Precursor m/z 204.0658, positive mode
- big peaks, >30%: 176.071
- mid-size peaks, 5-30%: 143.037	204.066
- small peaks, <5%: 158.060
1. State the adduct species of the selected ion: [M+H]+
2. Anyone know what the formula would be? C11H9NO3
3. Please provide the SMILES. COc1nc(C(=O)O)cc2ccccc12
4. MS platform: Orbitrap ID-X
5. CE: NCE 30%
